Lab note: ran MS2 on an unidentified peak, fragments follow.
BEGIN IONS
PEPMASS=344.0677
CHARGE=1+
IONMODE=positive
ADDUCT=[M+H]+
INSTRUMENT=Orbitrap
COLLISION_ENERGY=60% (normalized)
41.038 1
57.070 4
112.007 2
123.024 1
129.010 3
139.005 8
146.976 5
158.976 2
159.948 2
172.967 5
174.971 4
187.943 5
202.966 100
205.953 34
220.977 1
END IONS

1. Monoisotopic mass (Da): 343.0603
2. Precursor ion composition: C13H16Cl2N5O2+
3. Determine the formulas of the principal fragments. 202.966 C8H5Cl2O2+, 187.943 C7H2Cl2O2+, 146.976 C6H5Cl2+
4. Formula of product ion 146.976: C6H5Cl2+
5. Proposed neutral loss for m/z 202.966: C5H11N5
6. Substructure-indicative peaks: 57.070 = butyl cation
7. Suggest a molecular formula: C13H15Cl2N5O2
8. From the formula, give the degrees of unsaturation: 8
9. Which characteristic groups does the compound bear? amide, methoxy, benzene ring, aryl chloride
10. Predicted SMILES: CCCCn1nnc(NC(=O)c2cc(Cl)cc(Cl)c2OC)n1
11. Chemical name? N-(2-butyl-2H-tetraazol-5-yl)-3,5-dichloro-2-methoxybenzamide
